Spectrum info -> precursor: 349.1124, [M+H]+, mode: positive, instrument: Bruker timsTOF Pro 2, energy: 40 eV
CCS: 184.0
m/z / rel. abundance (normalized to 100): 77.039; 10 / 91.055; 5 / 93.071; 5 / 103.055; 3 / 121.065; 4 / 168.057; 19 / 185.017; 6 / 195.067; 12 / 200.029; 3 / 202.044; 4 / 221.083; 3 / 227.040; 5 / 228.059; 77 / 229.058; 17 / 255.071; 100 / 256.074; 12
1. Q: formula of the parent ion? C19H17N4OS+
2. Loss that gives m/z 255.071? C6H6O
3. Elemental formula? C19H16N4OS
4. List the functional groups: thioether; benzene ring; pyrazole; pyrimidine
5. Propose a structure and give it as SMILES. c1ccc(OCCSc2ncnc3c2cnn3-c2ccccc2)cc1
